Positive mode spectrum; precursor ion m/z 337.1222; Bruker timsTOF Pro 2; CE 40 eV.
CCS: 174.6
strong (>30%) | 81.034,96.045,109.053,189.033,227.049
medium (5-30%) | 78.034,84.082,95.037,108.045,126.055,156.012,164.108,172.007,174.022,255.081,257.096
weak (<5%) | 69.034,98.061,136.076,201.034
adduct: [M+H]+
neutral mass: 336.1144
fragments: 257.096 C11H17N2O3S+, 255.081 C11H15N2O3S+, 227.049 C9H11N2O3S+, 174.022 C6H8NO3S+, 109.053 C6H7NO+, 108.045 C6H6NO+, 96.045 C5H6NO+, 81.034 C5H5O+
formula: C16H20N2O4S
smiles: COc1ccc(S(=O)(=O)N(Cc2ccco2)C2CCCC2)cn1
